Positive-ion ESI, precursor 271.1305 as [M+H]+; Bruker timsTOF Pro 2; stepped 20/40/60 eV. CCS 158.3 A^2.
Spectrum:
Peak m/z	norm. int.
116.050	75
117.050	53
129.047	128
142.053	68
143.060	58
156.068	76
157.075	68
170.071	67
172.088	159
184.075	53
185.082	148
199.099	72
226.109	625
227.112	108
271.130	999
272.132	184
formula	C13H14N6O
smiles	C(N)(=O)CN(C)c1nn2c(C)nnc2c2ccccc12
